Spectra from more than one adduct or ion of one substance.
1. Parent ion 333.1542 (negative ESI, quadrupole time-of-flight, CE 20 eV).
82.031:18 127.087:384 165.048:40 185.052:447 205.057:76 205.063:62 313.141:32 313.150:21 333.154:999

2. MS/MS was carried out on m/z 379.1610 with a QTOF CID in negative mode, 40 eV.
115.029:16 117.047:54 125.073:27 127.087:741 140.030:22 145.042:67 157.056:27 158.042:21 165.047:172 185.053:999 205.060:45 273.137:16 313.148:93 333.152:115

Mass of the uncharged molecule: 334.1615 from 333.1542 as [M-H]-; 334.1628 from 379.1610 as [M+HCOO]-.
Q: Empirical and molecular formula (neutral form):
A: C14H21F3N4O2
Q: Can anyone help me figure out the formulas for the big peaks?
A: from the [M+HCOO]- precursor, 333.152 C14H20F3N4O2-; 313.148 C14H19F2N4O2-; 185.053 C8H7F2N2O-; 165.047 C8H6FN2O-; 127.087 C6H11N2O-
Q: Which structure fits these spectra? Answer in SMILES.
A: CCN1CCN(C(=O)NCC23CNCC2(C(F)(F)F)C3)CC1=O
